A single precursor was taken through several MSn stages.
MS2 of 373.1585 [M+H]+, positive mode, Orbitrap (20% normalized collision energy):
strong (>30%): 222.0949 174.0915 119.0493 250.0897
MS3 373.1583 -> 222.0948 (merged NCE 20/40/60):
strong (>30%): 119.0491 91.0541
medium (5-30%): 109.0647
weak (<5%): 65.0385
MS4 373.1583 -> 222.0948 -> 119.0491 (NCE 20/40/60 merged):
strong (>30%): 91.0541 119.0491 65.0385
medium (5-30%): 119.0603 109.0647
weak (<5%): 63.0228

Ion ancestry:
C20H25N2O3S+ -(C8H9NO2)-> C12H16NOS+ -(C4H9NS)-> C8H7O+
{"formula": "C20H24N2O3S", "smiles": "COc1ccc(NC(=O)C(CCSC)NC(=O)c2ccc(C)cc2)cc1"}
